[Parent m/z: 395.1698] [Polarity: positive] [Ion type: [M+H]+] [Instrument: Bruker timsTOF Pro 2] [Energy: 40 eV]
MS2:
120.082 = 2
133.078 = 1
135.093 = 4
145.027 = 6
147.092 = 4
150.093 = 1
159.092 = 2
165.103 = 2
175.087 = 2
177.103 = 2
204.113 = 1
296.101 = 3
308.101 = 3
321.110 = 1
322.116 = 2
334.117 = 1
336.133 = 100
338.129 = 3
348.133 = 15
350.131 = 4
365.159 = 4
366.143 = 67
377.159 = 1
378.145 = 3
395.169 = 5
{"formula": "C19H21F3N4O2", "smiles": "N1CCc2c(ncn2CC(=O)NCc2c(F)cc(F)cc2F)C12CCOCC2"}
